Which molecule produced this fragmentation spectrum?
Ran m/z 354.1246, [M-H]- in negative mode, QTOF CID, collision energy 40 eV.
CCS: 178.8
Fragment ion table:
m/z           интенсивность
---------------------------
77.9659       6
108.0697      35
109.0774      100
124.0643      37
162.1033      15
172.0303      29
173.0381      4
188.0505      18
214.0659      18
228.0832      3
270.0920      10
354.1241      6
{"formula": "C14H21N5O4S", "name": "N-{[(2R,5S)-5-(3-methyl-1,2,4-oxadiazol-5-yl)oxolan-2-yl]methyl}-2-(propan-2-yl)-1H-imidazole-4-sulfonamide", "smiles": "Cc1noc(C2CCC(CNS(=O)(=O)c3c[nH]c(C(C)C)n3)O2)n1"}
